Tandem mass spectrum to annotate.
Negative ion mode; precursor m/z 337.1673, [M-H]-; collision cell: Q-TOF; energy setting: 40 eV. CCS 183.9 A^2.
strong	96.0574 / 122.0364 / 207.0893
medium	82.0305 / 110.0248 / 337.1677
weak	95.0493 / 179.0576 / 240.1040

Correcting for [M-H]-, the parent compound comes out at 337.1673 + 1.0073 = 338.1746 Da.
formula_candidates=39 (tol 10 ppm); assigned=C19H22N4O2; error=+0.9 ppm; rdbe=11
Interpretation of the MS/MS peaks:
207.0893 C9H11N4O2-, loss of C10H10
122.0364 C5H4N3O-, loss of C14H17NO
110.0248 C5H4NO2-, loss of C14H17N3
96.0574 C4H6N3-, loss of C15H15NO2
82.0305 C4H4NO-, loss of C15H17N3O
Suggested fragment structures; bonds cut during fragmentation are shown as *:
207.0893 *n1ncc(C)c1NC(=O)C1CCC(=O)N1
122.0364 *C(=O)Nc1c(C)cnn1*
110.0248 *C(=O)C1CCC(=O)N1
96.0574 *Nc1c(C)cnn1*
Structure: c1ccc2c(c1)CCCC2n1ncc(C)c1NC(=O)C1CCC(=O)N1 (C19H22N4O2).
